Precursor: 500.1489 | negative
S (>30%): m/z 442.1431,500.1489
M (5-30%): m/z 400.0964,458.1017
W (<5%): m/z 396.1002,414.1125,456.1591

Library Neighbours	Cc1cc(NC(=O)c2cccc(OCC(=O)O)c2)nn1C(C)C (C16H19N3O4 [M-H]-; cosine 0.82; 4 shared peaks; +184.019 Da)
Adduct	[M-H]-
Candidate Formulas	C24H27N3O7S (-1.6 ppm), C36H23NS (+2.1 ppm), C18H28F4N5O3PS (-5.0 ppm); 187 CHNOPSFCl formulas within 5 ppm
Formula	C24H27N3O7S
Fragments	458.1017 C21H20N3O7S-; 456.1591 C23H26N3O5S-; 442.1431 C22H24N3O5S-; 400.0964 C19H18N3O5S-
Groups	carboxylic acid; aniline nitrogen; sulfonamide; benzene ring; piperazine
Smiles	CC(C)Oc1ccc(S(=O)(=O)N2CCN(c3ccc(-c4ncco4)c(OCC(=O)O)c3)CC2)cc1
Name	Asapiprant
Instrument	Orbitrap ID-X
Collision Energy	NCE 20
